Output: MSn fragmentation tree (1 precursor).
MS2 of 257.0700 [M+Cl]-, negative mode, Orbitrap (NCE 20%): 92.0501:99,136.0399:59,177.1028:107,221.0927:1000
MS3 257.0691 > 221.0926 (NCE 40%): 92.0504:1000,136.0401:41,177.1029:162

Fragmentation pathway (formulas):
C11H14ClN2O3- -(ClH)-> C11H13N2O3-
Q: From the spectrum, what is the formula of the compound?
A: C11H14N2O3
Q: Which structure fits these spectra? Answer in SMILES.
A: CC(C)NC(=O)Nc1ccc(C(=O)O)cc1
